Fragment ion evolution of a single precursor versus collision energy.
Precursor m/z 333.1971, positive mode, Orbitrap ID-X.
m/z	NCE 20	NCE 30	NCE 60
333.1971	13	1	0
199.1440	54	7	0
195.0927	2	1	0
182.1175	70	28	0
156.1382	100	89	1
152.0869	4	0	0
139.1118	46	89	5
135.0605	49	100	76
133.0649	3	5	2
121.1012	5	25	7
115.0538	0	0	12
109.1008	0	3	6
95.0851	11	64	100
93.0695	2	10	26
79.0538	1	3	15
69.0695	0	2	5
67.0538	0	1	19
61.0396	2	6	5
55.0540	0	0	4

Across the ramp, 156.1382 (C9H18NO+) is the base peak at the low end and 95.0851 (C7H11+) at the high end.
ADDUCT	[M+H]+
FRAGMENTS	199.1440 C10H19N2O2+; 182.1175 C10H16NO2+; 156.1382 C9H18NO+; 139.1118 C9H15O+; 135.0605 C9H8F+; 121.1012 C9H13+; 115.0538 C9H7+; 95.0851 C7H11+
FORMULA	C19H25FN2O2
SMILES	O=C(NC1CCc2c(F)cccc21)NC1CCCC12CCOCC2
